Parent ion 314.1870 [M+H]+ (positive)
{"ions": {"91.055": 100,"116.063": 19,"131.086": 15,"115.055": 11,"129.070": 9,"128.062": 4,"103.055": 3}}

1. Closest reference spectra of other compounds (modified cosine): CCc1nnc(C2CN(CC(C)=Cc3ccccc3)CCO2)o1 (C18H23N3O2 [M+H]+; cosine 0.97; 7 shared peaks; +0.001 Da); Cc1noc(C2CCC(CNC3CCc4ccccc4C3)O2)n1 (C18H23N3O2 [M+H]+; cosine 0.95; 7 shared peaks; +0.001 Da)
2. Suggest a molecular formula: C18H23N3O2
3. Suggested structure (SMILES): CC(=Cc1ccccc1)CN1CC(C)OC(c2nnc(C)o2)C1
4. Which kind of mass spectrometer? Bruker timsTOF Pro 2
5. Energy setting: 60 eV
6. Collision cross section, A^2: 186.3
